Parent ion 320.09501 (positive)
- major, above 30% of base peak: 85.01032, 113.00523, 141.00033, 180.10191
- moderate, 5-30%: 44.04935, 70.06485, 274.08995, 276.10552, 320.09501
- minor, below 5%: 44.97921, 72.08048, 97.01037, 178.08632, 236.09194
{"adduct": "[M+H]+", "formula": "C16H17NO4S", "precursor_ion": "C16H18NO4S+", "groups": "carboxylic acid; tertiary amine; benzene ring; thiophene", "smiles": "CN(CC1COc2ccccc2O1)C(C(=O)O)c1ccsc1", "instrument": "Orbitrap ID-X", "collision_energy": "merged NCE 20/30/60"}
